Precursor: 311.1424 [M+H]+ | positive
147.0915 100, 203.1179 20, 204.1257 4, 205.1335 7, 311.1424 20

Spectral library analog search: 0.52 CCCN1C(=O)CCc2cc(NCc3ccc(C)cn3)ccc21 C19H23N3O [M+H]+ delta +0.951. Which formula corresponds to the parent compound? C15H22N2O3S. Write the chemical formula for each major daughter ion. 205.1335 C12H17N2O+; 204.1257 C12H16N2O+; 203.1179 C12H15N2O+; 147.0915 C9H11N2+. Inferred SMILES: CCC(=O)N1CCCc2cc(NS(=O)(=O)C(C)C)ccc21. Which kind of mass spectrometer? Orbitrap ID-X. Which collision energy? NCE 30%.
